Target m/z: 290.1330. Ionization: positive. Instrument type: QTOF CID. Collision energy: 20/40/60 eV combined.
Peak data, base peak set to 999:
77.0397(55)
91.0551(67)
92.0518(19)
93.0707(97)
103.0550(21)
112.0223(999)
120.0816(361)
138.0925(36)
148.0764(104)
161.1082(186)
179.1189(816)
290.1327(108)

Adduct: [M+H]+. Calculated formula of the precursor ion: C15H20N3OS+. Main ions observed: 179.1189 C10H15N2O+, 120.0816 C8H10N+, 112.0223 C5H6NS+. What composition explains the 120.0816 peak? C8H10N+. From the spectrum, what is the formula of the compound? C15H19N3OS. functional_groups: amide, pyridine, thiazole. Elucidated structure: n1ccsc1CCN(C)C(=O)c1ccc(C(C)C)cn1.
